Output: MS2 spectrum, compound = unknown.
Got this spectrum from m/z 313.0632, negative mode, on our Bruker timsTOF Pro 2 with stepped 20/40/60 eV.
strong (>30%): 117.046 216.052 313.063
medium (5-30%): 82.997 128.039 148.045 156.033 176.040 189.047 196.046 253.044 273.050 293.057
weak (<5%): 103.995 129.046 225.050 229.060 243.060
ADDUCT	[M-H]-
FORMULA	C14H13F3N2OS
SMILES	O=C(NCC(F)(F)F)c1ccc(NCc2cccs2)cc1
NAME	4-{[(thiophen-2-yl)methyl]amino}-N-(2,2,2-trifluoroethyl)benzamide
